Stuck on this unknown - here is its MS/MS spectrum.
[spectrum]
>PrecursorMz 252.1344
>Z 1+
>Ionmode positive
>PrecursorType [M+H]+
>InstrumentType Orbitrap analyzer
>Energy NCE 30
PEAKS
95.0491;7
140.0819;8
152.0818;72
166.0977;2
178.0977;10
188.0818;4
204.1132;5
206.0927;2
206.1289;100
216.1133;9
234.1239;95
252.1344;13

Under [M+H]+, neutral M equals 252.1344 - 1.0073 = 251.1271 Da.
Considering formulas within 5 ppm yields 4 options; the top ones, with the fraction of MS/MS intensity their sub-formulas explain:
C12H17N3O3 +0.5 ppm, 96%
C10H19F2N3S +1.4 ppm, 0%
C7H18ClN7O +3.9 ppm, 5%
C9H18FN3O4 -4.0 ppm, 0%
m/z 206.1289 fits C11H16N3O+ from C12H17N3O3 but has no sub-formula in C7H18ClN7O.
C12H17N3O3 explains the most fragment signal, so it is taken as the formula (+0.5 ppm, 6 rings plus double bonds).
So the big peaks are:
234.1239 C12H16N3O2+, loss of water (H2O)
216.1133 C12H14N3O+, loss of two waters (H4O2)
206.1289 C11H16N3O+, loss of formic acid (or H2O + CO) (CH2O2)
204.1132 C11H14N3O+, loss of CH4O2
188.0818 C10H10N3O+, loss of C2H8O2
178.0977 C9H12N3O+, loss of C3H6O2
152.0818 C7H10N3O+, loss of C5H8O2
140.0819 C6H10N3O+, loss of C6H8O2
95.0491 C6H7O+, loss of C6H11N3O2
With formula C12H17N3O3, the structure that explains the spectrum is CCn1ccnc(N2CCC(C(=O)O)CC2)c1=O.
